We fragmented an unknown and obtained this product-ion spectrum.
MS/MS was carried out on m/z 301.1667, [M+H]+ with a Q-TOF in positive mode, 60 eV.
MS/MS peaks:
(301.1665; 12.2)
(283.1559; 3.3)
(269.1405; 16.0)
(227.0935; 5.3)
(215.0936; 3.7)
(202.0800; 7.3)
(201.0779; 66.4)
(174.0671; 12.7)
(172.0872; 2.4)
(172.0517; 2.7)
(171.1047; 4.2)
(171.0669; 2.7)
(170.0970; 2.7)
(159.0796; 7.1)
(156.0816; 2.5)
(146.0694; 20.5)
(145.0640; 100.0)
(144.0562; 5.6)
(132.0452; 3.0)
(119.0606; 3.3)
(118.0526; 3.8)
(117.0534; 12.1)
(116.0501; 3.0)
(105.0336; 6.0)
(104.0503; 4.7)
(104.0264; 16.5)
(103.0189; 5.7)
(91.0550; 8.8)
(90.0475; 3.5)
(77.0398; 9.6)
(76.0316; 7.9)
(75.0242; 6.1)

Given [M+H]+, one obtains M = 301.1667 - 1.0073 = 300.1594 Da.
Candidates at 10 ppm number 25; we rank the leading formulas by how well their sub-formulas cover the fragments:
C16H20N4O2 +2.7 ppm, 73%
C9H17FN10O +7.8 ppm, 63%
C8H22ClFN8O +1.7 ppm, 43%
C11H20F4N4O +7.0 ppm, 37%
Note: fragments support C16H20N4O2 best. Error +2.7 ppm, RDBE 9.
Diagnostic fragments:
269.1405 C15H17N4O+, loss of CH4O
201.0779 C10H9N4O+, loss of C6H12O
174.0671 C9H8N3O+, loss of C7H13NO
159.0796 C11H11O+, loss of C5H10N4O
145.0640 C10H9O+, loss of C6H12N4O
91.0550 C7H7+, loss of C9H14N4O2
77.0398 C6H5+, loss of C10H16N4O2; phenyl
76.0316 C6H4+, loss of C10H17N4O2
75.0242 C6H3+, loss of C10H18N4O2
Matched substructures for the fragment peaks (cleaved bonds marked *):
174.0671 *C(=O)c1ccc(-n2cnnc2)cc1
77.0398 *c1ccc(*)cc1
76.0316 *c1ccc(*)cc1
75.0242 *c1ccc(*)cc1
Compound: CC1(C)CN(C(=O)c2ccc(-n3cnnc3)cc2)CCC1O; Formula: C16H20N4O2
